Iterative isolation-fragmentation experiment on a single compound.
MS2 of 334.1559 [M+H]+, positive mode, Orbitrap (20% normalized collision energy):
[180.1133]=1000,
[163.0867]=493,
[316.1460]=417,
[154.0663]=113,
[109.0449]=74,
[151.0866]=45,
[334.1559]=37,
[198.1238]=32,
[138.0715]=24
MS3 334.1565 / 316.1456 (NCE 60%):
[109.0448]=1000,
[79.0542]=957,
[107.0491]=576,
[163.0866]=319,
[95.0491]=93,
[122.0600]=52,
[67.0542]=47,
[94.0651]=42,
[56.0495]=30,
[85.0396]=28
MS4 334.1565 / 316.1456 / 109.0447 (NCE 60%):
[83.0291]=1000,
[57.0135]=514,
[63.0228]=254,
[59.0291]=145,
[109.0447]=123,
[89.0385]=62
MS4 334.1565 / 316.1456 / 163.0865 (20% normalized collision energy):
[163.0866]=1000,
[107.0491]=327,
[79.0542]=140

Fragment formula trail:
C17H21FN3O3+, minus H2O gives C17H19FN3O2+, minus C10H13N3O2 gives C7H6F+
C17H21FN3O3+, minus H2O gives C17H19FN3O2+, minus C8H8FNO gives C9H11N2O+
Formula: C17H20FN3O3
Smiles: Cc1noc(C2CC(O)C(CNC(=O)Cc3ccc(F)cc3)C2)n1
